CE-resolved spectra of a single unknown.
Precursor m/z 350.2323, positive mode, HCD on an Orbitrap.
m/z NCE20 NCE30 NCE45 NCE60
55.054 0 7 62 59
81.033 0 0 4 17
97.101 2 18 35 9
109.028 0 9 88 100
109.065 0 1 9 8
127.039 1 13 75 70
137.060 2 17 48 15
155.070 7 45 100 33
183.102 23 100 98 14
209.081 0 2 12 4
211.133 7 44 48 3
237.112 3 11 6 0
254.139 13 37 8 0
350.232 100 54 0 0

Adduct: [M+H]+
Fragments: 254.139 C13H20NO4+, 237.112 C13H17O4+, 211.133 C12H19O3+, 209.081 C11H13O4+, 183.102 C10H15O3+, 97.101 C7H13+, 81.033 C5H5O+, 55.054 C4H7+
Formula: C20H31NO4
Smiles: CCOc1cc(C(=O)NC2CCCCC2C)cc(OCC)c1OCC
